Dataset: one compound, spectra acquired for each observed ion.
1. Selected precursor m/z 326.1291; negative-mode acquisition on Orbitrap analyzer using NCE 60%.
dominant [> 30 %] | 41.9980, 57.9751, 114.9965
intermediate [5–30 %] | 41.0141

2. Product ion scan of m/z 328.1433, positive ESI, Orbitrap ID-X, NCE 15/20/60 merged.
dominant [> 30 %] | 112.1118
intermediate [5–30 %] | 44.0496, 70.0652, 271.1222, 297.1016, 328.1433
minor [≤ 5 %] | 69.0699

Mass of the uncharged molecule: 327.1364 from 326.1291 as [M-H]-; 327.1360 from 328.1433 as [M+H]+.
Write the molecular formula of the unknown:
C13H21N5O3S
Which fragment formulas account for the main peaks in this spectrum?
from the [M+H]+ precursor, 297.1016 C12H17N4O3S+; 271.1222 C11H19N4O2S+; 112.1118 C7H14N+; 70.0652 C4H8N+; 44.0496 C2H6N+
Give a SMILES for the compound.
CNC(=O)NC(=O)CSc1nnc(CN2CCC(C)CC2)o1
